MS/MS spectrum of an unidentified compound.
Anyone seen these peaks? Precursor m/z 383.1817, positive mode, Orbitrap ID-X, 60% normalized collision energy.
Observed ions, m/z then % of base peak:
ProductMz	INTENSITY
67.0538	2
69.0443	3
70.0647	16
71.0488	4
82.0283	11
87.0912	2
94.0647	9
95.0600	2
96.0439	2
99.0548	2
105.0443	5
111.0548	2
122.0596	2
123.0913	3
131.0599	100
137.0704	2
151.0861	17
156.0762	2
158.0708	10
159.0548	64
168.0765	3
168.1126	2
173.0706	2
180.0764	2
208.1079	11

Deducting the [M+H]+ adduct from the precursor gives 383.1817 - 1.0073 = 382.1744 Da.
The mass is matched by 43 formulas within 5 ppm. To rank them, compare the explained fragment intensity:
C13H23N10O2P +0.3 ppm, 100%
C19H22N6O3 -2.4 ppm, 100%
C14H23ClN10O -0.2 ppm, 99%
C17H21F3N6O +4.0 ppm, 94%
Tied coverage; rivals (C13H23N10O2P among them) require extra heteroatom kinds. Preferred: C19H22N6O3, -2.4 ppm, RDBE 12.
Interpreting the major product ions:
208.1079 C10H14N3O2+, loss of C9H9N3O
159.0548 C9H7N2O+, loss of C10H16N4O2
158.0708 C9H8N3+, loss of C10H15N3O3
131.0599 C8H7N2+, loss of C11H16N4O3
105.0443 C6H5N2+, loss of C13H18N4O3
94.0647 C6H8N+, loss of C13H15N5O3
82.0283 C4H4NO+, loss of C15H19N5O2
70.0647 C4H8N+, loss of C15H15N5O3; pyrrolinium (proline/pyrrolidine immonium)
The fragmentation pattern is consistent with C1(NC(=O)Cc2cn3ccccc3n2)CCN(c2cc(=O)n(C)c(=O)n2C)C1, formula C19H22N6O3.
